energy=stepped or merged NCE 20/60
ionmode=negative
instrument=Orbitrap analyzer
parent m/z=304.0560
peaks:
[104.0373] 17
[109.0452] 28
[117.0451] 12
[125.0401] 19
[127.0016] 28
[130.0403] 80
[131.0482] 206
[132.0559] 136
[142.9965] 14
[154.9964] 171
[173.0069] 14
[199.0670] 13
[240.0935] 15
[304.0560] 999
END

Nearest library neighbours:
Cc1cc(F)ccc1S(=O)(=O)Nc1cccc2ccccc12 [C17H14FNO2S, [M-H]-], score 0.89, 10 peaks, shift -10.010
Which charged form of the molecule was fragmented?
[M-H]-
Neutral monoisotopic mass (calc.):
305.0634
Formula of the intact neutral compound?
C14H12FN3O2S
Which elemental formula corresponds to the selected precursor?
C14H11FN3O2S-
Major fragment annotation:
132.0559 C7H6N3-, 131.0482 C7H5N3-, 130.0403 C7H4N3-
Assigned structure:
Cc1cc(F)ccc1S(=O)(=O)Nc1ccn2nccc2c1
